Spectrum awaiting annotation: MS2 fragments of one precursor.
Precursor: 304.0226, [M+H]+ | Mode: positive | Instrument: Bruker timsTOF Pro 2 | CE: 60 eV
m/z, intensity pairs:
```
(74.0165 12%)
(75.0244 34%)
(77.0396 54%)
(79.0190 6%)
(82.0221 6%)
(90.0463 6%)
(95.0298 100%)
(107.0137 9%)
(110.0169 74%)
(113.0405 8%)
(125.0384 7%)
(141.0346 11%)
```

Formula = C10H10FN3O3S2
Smiles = COc1ccc(S(=O)(=O)Nc2nnc(C)s2)cc1F
